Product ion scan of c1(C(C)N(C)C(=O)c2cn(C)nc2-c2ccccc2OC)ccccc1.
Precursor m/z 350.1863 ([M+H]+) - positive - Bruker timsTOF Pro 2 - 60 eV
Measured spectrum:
77.038 (11), 79.054 (10), 103.054 (14), 105.070 (45), 117.058 (3), 118.065 (4), 130.065 (3), 131.049 (3), 143.061 (3), 146.061 (4), 146.083 (4), 172.064 (11), 174.080 (21), 199.051 (6), 200.059 (100), 215.082 (5)
Collision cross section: 185.2
